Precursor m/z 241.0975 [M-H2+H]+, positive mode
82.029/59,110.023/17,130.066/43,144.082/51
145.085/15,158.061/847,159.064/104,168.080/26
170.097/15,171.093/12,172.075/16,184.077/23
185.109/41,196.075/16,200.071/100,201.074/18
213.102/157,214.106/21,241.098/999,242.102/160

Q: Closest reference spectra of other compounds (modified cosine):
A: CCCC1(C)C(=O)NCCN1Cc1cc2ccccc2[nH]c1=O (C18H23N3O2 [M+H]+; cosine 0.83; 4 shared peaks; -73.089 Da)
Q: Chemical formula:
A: C14H14N2O2
Q: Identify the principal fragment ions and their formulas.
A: 213.102 C13H13N2O+; 200.071 C12H10NO2+; 185.109 C12H13N2+; 158.061 C10H8NO+; 144.082 C10H10N+; 130.066 C9H8N+; 82.029 C4H4NO+
Q: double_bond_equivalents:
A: 9
Q: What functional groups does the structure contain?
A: amide, benzene ring
Q: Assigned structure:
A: Cc1cc(C(=O)NC2CCc3ccccc32)on1
Q: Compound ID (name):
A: N-(2,3-dihydro-1H-inden-1-yl)-3-methyl-1,2-oxazole-5-carboxamide
Q: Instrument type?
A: Bruker timsTOF Pro 2
Q: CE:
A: 20 eV
Q: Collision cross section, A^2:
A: 150.5
